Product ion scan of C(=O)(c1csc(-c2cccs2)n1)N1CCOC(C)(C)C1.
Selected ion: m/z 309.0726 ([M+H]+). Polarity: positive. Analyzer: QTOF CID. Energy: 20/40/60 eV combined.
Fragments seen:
98.097=15% = C6H12N+ | 122.007=75% | 134.007=3% | 138.968=3% | 165.979=25% = C7H4NS2+ | 192.990=10% = C8H5N2S2+ | 193.974=100% = C8H4NOS2+ | 211.984=7% | 222.042=2% | 237.016=95% = C10H9N2OS2+ | 238.012=17% | 238.036=2% | 291.063=4% = C14H15N2OS2+ | 309.073=49% = C14H17N2O2S2+
